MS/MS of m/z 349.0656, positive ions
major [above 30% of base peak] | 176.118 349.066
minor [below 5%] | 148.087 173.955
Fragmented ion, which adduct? [M+H]+. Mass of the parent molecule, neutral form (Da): 348.0586. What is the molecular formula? C15H17BrN4O. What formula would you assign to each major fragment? 176.118 C10H14N3+. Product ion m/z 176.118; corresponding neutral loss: C5H4BrNO. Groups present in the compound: pyridine, pyrrolidine, pyrimidine, aryl bromide. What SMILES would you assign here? Cc1c(C)ncnc1N1CCC(Oc2ccncc2Br)C1. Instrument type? Orbitrap ID-X. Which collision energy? NCE 20%.
